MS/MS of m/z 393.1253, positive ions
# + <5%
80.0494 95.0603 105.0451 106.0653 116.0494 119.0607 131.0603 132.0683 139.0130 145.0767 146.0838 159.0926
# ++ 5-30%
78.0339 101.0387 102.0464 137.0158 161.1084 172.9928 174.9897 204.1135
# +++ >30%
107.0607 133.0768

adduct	[M+H]+
candidate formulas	C13H26ClFN2O6S (-1.0 ppm), C19H22Cl2N4O (+2.4 ppm), C14H21FN4O6S (+3.7 ppm), C23H18F2N2S (+5.5 ppm), C14H24F4N2O2S2 (-8.9 ppm); 163 CHNOPSFCl formulas within 10 ppm
formula	C19H22Cl2N4O
precursor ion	C19H23Cl2N4O+
smiles	CC(NC(=O)NC1CCN(c2ccccn2)CC1)c1ccc(Cl)c(Cl)c1
instrument	Bruker timsTOF Pro 2
collision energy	60 eV
ccs	182.4
